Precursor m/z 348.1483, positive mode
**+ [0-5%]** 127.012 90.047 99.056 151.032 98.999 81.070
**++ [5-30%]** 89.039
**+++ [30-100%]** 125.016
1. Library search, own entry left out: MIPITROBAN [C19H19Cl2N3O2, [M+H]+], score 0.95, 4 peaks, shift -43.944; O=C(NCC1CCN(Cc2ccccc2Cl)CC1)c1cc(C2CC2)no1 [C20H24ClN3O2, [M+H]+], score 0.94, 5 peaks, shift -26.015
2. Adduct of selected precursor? [M+H]+
3. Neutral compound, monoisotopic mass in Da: 347.1401
4. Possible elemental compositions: C14H23FN3O4P (0.0 ppm), C12H26FNO7S (-1.1 ppm), C18H22ClN3O2 (+2.8 ppm), C10H27Cl2N7S (-4.5 ppm), C21H18FN3O (-6.8 ppm); 65 CHNOPSFCl formulas within 10 ppm
5. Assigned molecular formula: C18H22ClN3O2
6. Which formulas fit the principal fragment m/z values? 125.016 C7H6Cl+; 89.039 C7H5+
7. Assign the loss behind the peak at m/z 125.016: C11H17N3O2
8. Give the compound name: 1-(4-chlorophenyl)-N-[(5-ethyl-1,3,4-oxadiazol-2-yl)methyl]cyclohexane-1-carboxamide
9. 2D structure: CCc1nnc(CNC(=O)C2(c3ccc(Cl)cc3)CCCCC2)o1
10. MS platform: Bruker timsTOF Pro 2
11. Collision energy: 60 eV
12. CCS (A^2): 260.3
